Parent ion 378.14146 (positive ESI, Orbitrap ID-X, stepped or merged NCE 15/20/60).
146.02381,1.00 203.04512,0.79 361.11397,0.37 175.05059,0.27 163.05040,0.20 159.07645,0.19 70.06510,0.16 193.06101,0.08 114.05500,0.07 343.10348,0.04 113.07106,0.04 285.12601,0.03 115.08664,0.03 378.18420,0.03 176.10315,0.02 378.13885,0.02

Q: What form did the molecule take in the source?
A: [M+H]+
Q: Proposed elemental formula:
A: C16H19N5O6
Q: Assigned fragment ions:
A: 361.11397 C16H17N4O6+, 203.04512 C10H7N2O3+, 146.02381 C8H4NO2+
Q: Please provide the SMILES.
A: O=C(Cn1c(=O)[nH]c2ccccc2c1=O)NC(CCCNC(N)=O)C(=O)O
